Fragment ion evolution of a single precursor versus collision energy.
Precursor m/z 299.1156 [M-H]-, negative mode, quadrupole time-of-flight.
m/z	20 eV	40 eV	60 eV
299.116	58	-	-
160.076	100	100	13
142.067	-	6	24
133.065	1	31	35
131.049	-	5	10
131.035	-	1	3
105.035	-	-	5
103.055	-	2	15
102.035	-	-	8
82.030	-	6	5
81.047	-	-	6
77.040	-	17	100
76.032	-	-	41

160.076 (C10H10NO-) rules the low-energy spectrum, and 77.040 (C6H5-) rules the high-energy one.
Question: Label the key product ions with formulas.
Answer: 160.076 C10H10NO-, 142.067 C10H8N-, 77.040 C6H5-, 76.032 C6H4-
Question: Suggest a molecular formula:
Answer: C15H16N4O3
Question: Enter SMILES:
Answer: Cn1cc(CN(C(=O)c2ccc(C(=O)O)cc2)C2CC2)nn1
